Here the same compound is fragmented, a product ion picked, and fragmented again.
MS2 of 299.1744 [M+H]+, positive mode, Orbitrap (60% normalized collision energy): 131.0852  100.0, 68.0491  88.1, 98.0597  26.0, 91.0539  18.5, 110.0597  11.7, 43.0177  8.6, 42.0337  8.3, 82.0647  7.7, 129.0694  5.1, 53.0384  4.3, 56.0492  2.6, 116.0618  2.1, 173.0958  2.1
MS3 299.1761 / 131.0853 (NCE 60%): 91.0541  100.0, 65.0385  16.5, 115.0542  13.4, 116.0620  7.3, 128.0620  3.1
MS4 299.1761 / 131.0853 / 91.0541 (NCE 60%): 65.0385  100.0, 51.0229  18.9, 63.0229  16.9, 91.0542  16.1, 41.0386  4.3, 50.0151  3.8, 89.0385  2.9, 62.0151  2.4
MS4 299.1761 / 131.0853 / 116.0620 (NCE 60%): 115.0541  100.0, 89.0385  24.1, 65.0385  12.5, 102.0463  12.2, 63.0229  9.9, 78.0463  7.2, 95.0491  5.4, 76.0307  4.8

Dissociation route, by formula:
C18H23N2O2+, minus C8H12N2O2 gives C10H11+, minus C3H4 gives C7H7+
C18H23N2O2+, minus C8H12N2O2 gives C10H11+, minus CH3 gives C9H8+
- Molecular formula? C18H22N2O2
- SMILES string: C(C(=O)NCc1c(C)noc1C)C1CCCc2ccccc21
